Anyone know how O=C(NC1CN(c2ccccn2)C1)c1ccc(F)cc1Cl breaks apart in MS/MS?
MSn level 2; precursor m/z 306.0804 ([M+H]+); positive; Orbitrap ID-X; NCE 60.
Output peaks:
95.0599 | 70 = C5H7N2+ / 96.0439 | 341 / 107.0599 | 615 = C6H7N2+ / 132.0678 | 91 = C8H8N2+ / 133.0756 | 1000 = C8H9N2+ / 134.0597 | 90 / 156.0008 | 73 = C7H4ClFN+ / 156.9848 | 732 = C7H3ClFO+
